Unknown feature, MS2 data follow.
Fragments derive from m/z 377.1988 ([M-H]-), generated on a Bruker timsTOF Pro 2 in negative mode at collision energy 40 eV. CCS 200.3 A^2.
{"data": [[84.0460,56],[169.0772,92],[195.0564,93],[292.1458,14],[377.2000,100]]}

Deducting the [M-H]- adduct from the precursor gives 377.1988 + 1.0073 = 378.2061 Da.
Within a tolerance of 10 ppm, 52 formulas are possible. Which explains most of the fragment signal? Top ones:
C15H26N10S -0.5 ppm, 100%
C22H26N4O2 +1.3 ppm, 100%
C17H27ClN8 +3.6 ppm, 100%
C15H23FN10O +5.4 ppm, 100%
Fragments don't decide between C22H26N4O2 and C15H26N10S here. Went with C22H26N4O2 (+1.3 ppm, RDBE 12).
Fragment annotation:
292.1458 C18H18N3O-, loss of C4H7NO
195.0564 C12H7N2O-, loss of C10H18N2O
169.0772 C11H9N2-, loss of C11H16N2O2
84.0460 C4H6NO-, loss of C18H19N3O
The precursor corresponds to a C22H26N4O2 species with structure O=C(Nc1ccnc(-c2ccccc2)c1)N1CCCC(N2CCCC2=O)CC1.
